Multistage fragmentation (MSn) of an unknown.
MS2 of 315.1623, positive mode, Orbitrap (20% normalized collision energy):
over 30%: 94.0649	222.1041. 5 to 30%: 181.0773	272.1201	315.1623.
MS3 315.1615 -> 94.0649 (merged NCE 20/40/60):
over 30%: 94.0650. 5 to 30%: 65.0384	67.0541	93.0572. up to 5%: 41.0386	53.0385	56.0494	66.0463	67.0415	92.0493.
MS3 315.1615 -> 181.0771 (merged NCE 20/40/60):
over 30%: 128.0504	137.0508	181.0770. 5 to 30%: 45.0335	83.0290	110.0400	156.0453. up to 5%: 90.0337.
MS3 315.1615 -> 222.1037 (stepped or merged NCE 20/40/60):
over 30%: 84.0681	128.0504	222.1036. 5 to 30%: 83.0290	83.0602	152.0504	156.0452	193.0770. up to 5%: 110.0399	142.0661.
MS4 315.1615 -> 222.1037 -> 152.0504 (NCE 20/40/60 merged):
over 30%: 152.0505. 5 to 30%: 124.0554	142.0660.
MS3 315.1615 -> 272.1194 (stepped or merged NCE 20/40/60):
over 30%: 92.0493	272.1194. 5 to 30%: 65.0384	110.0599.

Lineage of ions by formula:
C17H20FN4O+ -(C11H12FN3O)-> C6H8N+
C17H20FN4O+ -(C8H10N2)-> C9H10FN2O+
C17H20FN4O+ -(C6H7N)-> C11H13FN3O+ -(C3H6N2)-> C8H7FNO+
C17H20FN4O+ -(C2H5N)-> C15H15FN3O+
adduct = [M+H]+
formula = C17H19FN4O
smiles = Cc1nc(C(=O)N2CCN(Cc3cccnc3)CC2)ccc1F
